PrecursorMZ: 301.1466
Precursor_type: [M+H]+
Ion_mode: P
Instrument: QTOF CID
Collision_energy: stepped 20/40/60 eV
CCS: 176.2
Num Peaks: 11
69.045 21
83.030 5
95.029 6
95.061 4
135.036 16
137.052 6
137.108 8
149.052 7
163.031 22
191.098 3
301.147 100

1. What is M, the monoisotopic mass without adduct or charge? 300.1386
2. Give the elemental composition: C16H17FN4O
3. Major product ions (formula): 163.031 C8H4FN2O+; 149.052 C8H6FN2+; 137.108 C8H13N2+; 135.036 C7H4FN2+; 69.045 C3H5N2+
4. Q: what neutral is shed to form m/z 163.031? C8H14N2
5. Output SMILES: CC(C)CC(c1nc(-c2ccccc2F)no1)n1ccnc1
